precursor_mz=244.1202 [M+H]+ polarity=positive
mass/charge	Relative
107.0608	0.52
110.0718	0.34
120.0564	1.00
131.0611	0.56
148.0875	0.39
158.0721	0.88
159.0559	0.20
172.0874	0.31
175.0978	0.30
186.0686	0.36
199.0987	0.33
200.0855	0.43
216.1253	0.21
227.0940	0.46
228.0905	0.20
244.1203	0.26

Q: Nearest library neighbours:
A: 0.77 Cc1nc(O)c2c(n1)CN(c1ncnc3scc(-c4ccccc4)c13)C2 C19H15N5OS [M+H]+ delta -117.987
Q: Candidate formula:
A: C12H13N5O
Q: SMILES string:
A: Cc1nc(O)c2c(n1)CN(c1ncncc1C)C2
Q: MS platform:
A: Bruker timsTOF Pro 2
Q: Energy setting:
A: 40 eV
Q: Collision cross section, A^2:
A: 157.5
